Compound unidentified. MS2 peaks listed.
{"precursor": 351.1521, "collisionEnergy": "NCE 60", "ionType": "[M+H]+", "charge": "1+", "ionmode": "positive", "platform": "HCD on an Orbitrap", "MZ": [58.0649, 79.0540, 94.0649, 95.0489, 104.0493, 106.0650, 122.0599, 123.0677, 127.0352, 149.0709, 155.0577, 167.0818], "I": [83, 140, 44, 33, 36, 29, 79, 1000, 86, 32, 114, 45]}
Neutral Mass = 350.1442
Precursor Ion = C18H21F2N2O3+
Fragments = 167.0818 C8H11N2O2+; 127.0352 C7H5F2+; 123.0677 C7H9NO+; 122.0599 C7H8NO+; 58.0649 C3H8N+
Formula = C18H20F2N2O3
Rdbe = 9
Groups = amide, alcohol, benzene ring, pyridine, aryl fluoride
Smiles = CCc1cc(C(=O)NC(CC)C(O)c2c(F)cccc2F)cc(=O)[nH]1
